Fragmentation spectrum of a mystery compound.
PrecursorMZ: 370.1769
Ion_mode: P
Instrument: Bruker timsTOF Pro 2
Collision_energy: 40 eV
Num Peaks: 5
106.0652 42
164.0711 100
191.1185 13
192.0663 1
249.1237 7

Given [M+H]+, one obtains M = 370.1769 - 1.0073 = 369.1696 Da.
Entry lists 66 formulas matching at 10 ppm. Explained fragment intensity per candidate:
C13H23N9O2S +0.2 ppm, 100%
C17H24FN3O5 -1.0 ppm, 100%
C20H23N3O4 +2.1 ppm, 100%
C18H28NO5P -2.4 ppm, 100%
C19H28ClNO4 -2.9 ppm, 100%
Parsimony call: C20H23N3O4 (+2.1 ppm, RDBE 11) beats C13H23N9O2S, which covers the fragments equally but needs more heteroatom kinds.
Assign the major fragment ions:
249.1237 C13H17N2O3+, loss of C7H7NO
191.1185 C11H15N2O+, loss of C9H9NO3
164.0711 C9H10NO2+, loss of C11H14N2O2
106.0652 C7H8N+, loss of C13H16N2O4
The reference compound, CCN(CC(=O)Nc1ccccc1)CC(=O)Nc1ccc2c(c1)OCCO2, has the formula C20H23N3O4.
